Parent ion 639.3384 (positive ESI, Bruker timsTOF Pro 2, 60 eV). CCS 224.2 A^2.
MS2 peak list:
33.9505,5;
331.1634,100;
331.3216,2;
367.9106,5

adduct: [2M+Na]+
formula: C17H20N6
